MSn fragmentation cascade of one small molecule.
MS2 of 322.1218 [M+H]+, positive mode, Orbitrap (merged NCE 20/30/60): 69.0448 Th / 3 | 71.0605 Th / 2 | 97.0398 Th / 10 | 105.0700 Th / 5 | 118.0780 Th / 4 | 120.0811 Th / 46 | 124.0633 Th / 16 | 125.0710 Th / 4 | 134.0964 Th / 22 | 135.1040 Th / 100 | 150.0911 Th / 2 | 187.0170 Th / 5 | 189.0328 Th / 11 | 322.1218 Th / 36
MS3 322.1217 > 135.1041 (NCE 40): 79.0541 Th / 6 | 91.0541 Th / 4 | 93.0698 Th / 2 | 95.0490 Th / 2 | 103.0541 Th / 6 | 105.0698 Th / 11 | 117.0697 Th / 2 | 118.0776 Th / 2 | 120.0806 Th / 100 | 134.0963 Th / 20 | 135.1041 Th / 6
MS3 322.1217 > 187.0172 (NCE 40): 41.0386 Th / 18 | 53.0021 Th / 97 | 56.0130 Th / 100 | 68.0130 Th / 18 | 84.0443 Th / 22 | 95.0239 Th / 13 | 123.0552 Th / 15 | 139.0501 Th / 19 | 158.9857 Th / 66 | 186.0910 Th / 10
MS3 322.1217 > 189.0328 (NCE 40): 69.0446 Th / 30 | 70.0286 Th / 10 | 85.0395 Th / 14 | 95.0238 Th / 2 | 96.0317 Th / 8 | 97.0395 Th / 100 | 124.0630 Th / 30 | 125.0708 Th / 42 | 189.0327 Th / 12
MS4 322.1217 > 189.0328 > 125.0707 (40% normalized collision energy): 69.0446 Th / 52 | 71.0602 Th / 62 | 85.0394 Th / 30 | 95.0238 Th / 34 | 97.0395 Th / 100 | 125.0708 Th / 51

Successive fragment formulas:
C15H20N3O3S+ -(C6H7N2O3S)-> C9H13N+
C15H20N3O3S+ -(C9H13N)-> C6H7N2O3S+
C15H20N3O3S+ -(C9H11N)-> C6H9N2O3S+ -(O2S)-> C6H9N2O+
Provide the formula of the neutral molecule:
C15H19N3O3S
Putative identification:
N-(2,3-dimethylphenyl)-N-methyl-5H,6H,7H-pyrazolo[3,2-b][1,3]oxazine-3-sulfonamide
Enter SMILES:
O1CCCn2ncc(S(=O)(=O)N(C)c3cccc(C)c3C)c21
